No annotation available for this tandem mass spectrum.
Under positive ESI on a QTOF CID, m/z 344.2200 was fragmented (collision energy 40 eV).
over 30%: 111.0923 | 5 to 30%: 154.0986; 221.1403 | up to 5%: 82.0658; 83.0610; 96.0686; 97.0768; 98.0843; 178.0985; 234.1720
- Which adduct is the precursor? [M+H]+
- Which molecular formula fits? C17H25N7O
- Structure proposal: Cc1nnc(CN2CCN(C)C(c3nc(C4CC4)no3)C2)n1C1CC1
